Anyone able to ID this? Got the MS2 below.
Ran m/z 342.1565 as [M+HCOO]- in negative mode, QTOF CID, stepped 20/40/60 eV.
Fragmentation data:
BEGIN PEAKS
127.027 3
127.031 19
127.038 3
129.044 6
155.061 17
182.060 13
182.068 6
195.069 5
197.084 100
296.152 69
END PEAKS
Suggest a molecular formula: C16H19N5O. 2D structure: Cc1nnc(-c2cccc(C#N)c2)n1CC(=O)NCC(C)C.
